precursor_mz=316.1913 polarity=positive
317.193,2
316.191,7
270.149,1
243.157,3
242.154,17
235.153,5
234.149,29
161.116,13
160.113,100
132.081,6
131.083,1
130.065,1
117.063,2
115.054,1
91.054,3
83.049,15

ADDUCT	[M+H]+
NEUTRAL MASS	315.1834
FORMULA	C19H25NO3
PRECURSOR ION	C19H26NO3+
DIAGNOSTIC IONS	91.054 = benzyl/tropylium
NAME	ethyl 2-benzyl-1-(2-methylcyclopropanecarbonyl)pyrrolidine-2-carboxylate
SMILES	C1CN(C(=O)C2CC2C)C(Cc2ccccc2)(C(=O)OCC)C1
INSTRUMENT	Bruker timsTOF Pro 2
COLLISION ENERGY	stepped 20/40/60 eV
CCS	170.6
